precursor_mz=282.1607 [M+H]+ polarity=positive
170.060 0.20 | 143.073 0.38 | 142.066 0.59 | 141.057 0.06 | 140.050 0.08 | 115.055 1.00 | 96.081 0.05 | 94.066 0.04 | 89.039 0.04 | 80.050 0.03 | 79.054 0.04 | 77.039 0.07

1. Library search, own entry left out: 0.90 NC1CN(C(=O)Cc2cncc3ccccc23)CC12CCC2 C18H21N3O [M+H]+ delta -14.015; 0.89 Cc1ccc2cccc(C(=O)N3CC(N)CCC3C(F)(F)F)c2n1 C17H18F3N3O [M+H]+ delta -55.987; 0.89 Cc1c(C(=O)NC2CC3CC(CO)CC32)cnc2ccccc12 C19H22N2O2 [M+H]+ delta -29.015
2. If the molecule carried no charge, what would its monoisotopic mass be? 281.1528
3. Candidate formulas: C17H19N3O (+2.2 ppm), C15H24NO2P (-3.7 ppm), C7H20FN9S (-4.3 ppm), C12H25FNO3P (-7.8 ppm); 15 CHNOPSFCl formulas within 10 ppm
4. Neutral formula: C17H19N3O
5. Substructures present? amide, primary amine, benzene ring, pyridine, pyrrolidine
6. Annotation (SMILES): NC12CCC1CN(C(=O)Cc1cncc3ccccc13)C2
7. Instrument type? Bruker timsTOF Pro 2
8. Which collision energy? 60 eV
9. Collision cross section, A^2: 171.8
